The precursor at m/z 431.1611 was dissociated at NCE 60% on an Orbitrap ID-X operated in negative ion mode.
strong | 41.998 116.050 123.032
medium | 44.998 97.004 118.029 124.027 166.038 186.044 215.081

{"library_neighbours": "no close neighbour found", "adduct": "[M+HCOO]-", "neutral_mass": "386.1642", "formula": "C21H23FN2O4", "fragments": "123.032 C6H5NO2-; 116.050 C8H6N-; 41.998 CNO-", "diagnostic_ions": "41.998 = cyanate", "smiles": "CC(NC(=O)C(Cc1ccccc1)NC(=O)OCc1ccccc1)C(=O)CF"}
